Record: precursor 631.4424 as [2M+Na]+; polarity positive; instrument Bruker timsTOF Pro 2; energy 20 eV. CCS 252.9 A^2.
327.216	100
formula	C17H28N4O
fragments	327.216 C17H28N4NaO+
rdbe	6
